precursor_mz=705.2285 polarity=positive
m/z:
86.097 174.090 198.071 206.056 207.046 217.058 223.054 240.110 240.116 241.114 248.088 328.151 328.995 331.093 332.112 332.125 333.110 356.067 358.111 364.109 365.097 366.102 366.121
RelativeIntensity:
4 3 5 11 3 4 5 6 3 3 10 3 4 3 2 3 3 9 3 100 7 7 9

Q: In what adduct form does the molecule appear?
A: [2M+Na]+
Q: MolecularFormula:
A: C18H19N3O2S
Q: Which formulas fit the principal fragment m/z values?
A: 364.109 C18H19N3NaO2S+; 240.110 C12H15N3NaO+
Q: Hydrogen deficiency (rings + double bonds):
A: 11
Q: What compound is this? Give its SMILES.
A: c1cc(C)c(NC(=O)Cc2cccs2)c(-c2nc(C(C)C)no2)c1
Q: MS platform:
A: Bruker timsTOF Pro 2
Q: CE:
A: 60 eV
Q: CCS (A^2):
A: 253.7
